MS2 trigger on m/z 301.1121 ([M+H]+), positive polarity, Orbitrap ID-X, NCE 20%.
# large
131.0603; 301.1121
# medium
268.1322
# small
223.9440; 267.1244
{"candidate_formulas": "C15H16N4OS (+1.1 ppm), C13H23Cl2FO2 (-3.6 ppm), C12H14F2N4O3 (+4.8 ppm); 20 CHNOPSFCl formulas within 5 ppm", "formula": "C15H16N4OS", "smiles": "CCCc1cc(=O)nc(SCc2nc3ccccc3[nH]2)[nH]1"}
